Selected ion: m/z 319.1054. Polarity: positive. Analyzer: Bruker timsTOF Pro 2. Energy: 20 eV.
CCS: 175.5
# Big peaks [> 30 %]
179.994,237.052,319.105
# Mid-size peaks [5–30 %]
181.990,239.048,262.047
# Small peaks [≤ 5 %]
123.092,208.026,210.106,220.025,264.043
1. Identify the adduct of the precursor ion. [M+H]+
2. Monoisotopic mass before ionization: 318.0973
3. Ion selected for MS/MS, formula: C15H19N4S2+
4. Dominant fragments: 237.052 C11H13N2S2+, 179.994 C8H6NS2+
5. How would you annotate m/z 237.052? C11H13N2S2+
6. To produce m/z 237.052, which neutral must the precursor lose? C4H6N2
7. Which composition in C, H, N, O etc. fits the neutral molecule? C15H18N4S2
8. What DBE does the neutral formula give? 9
9. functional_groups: secondary amine; thiophene; pyrazole; thiazole
10. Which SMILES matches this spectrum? Cc1cnn(CC(C)NCc2csc(-c3cccs3)n2)c1
11. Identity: [1-(4-methyl-1H-pyrazol-1-yl)propan-2-yl]({[2-(thiophen-2-yl)-1,3-thiazol-4-yl]methyl})amine
